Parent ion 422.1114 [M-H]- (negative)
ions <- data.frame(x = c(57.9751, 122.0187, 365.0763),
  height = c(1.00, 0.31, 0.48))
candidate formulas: C21H21N5OS2 (-0.2 ppm), C17H26FNO6S2 (+0.3 ppm), C12H22ClN9O4S (-4.1 ppm); 103 CHNOPSFCl formulas within 5 ppm
formula: C21H21N5OS2
smiles: CC(=O)CSc1nnc(-c2sc3nc(C)cc(C)c3c2N)n1Cc1ccccc1
instrument: Orbitrap ID-X
collision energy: stepped or merged NCE 20/30/60
